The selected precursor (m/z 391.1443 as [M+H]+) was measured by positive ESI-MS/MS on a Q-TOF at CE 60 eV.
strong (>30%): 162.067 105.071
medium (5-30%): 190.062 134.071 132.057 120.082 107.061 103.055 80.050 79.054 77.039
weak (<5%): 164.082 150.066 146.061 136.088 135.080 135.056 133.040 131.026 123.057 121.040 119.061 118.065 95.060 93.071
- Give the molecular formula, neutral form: C18H22N4O4S
- Which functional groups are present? amide; sulfonamide; benzene ring; pyrimidine
- Proposed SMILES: Cc1ccccc1CNC(=O)Cn1cnc2c(c1=O)CCN(S(C)(=O)=O)C2
- Putative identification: 2-{7-methanesulfonyl-4-oxo-3H,4H,5H,6H,7H,8H-pyrido[3,4-d]pyrimidin-3-yl}-N-[(2-methylphenyl)methyl]acetamide
